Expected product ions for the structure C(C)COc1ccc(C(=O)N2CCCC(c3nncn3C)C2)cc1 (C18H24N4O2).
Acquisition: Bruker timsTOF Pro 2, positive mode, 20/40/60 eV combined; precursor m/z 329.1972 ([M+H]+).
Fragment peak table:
121.029 100 C7H5O2+
163.076 62 C10H11O2+
329.198 47 C18H25N4O2+
93.034 19 C6H5O+
65.039 2 C5H5+
